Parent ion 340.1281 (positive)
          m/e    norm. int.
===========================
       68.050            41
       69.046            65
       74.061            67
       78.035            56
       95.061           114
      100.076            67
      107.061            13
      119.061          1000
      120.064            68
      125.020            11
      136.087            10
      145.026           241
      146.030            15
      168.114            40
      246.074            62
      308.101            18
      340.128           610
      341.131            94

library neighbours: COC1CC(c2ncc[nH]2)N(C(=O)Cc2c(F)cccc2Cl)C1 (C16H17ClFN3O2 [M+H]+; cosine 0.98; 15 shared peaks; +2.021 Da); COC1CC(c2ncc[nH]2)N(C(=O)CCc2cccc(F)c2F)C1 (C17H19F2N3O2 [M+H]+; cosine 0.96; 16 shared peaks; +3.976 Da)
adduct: [M+H]+
formula: C16H16F3N3O2
fragments: 145.026 C7H4F3+; 119.061 C7H7N2+; 100.076 C5H10NO+; 74.061 C3H8NO+; 69.046 C3H5N2+
rdbe: 9
smiles: COC1CC(c2ncc[nH]2)N(C(=O)Cc2cc(F)c(F)cc2F)C1
instrument: Bruker timsTOF Pro 2
collision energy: 20/40/60 eV combined
ccs: 174.6
